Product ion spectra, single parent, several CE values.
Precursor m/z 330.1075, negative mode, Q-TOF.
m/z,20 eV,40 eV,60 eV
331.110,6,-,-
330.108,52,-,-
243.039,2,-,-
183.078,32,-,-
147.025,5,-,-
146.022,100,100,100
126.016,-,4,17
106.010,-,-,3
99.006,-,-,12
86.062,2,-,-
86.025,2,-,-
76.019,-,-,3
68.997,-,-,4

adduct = [M-H]-
fragments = 183.078 C8H11N2O3-, 146.022 C6H3F3N-, 126.016 C6H2F2N-
formula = C14H16F3N3O3
name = N-[1-(morpholin-4-yl)-1-oxopropan-2-yl]-3-(trifluoromethyl)pyridine-4-carboxamide
smiles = CC(NC(=O)c1ccncc1C(F)(F)F)C(=O)N1CCOCC1
